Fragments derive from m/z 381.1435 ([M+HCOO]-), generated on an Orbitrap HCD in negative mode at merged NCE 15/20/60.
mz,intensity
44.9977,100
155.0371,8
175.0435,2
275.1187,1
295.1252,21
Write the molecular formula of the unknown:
C18H19F3N2O
Parent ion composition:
C19H20F3N2O3-
Q: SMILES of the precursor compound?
NC(CNC(=O)CC(c1ccccc1)C(F)(F)F)c1ccccc1
